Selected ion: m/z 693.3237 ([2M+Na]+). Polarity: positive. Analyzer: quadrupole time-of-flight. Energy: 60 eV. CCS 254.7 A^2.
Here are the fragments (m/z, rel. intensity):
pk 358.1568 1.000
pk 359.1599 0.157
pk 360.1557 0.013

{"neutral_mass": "335.1667", "formula": "C17H25N3O2S", "rdbe": "7"}
